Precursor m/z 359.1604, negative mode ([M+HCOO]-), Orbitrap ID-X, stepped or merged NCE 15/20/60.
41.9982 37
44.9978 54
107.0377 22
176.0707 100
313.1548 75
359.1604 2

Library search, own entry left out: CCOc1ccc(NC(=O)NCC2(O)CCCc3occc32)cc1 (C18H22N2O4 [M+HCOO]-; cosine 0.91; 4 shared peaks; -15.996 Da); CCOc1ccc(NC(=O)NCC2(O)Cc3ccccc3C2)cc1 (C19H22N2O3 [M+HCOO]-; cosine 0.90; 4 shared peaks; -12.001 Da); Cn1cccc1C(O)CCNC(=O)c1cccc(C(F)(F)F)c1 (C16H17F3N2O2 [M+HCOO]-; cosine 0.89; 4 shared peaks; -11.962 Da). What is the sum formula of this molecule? C18H22N2O3. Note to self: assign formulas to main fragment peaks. 313.1548 C18H21N2O3-; 107.0377 C6H5NO-; 41.9982 CNO-. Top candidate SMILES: CCOc1ccc(NC(=O)NCC(C)(O)c2ccccc2)cc1.
